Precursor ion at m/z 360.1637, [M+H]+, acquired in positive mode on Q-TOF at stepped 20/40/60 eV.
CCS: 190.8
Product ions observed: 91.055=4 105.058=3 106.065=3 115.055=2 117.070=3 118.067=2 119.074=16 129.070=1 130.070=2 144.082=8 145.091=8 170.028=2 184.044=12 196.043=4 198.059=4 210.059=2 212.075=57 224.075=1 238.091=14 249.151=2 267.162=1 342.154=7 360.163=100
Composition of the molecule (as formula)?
C20H25NO3S
Resolved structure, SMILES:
CCS(=O)(=O)c1ccc(N2CCC(c3ccccc3)C(CO)C2)cc1
